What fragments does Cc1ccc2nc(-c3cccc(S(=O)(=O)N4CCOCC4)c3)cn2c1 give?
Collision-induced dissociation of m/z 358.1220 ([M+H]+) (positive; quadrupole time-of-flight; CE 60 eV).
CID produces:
strong (>30%): 208.1002 207.0922 [C14H11N2+]
medium (5-30%): 206.0848 192.0691 182.0843 180.0819 92.0498
weak (<5%): 181.0857
CCS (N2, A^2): 191.8
